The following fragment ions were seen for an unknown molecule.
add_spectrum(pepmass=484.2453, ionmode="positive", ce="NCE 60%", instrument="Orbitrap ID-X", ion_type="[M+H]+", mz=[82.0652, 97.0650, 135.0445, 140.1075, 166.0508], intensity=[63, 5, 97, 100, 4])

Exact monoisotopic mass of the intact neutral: 483.2369
Any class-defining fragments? 135.0445 = methylenedioxybenzyl or methoxybenzoyl
Formula: C26H33N3O6
Identify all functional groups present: ester; amide; benzene ring; piperidine
Suggested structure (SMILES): CCOC(=O)c1c(C)[nH]c(C(=O)N2CCC(C(C)C(=O)NCc3ccc4c(c3)OCO4)CC2)c1C
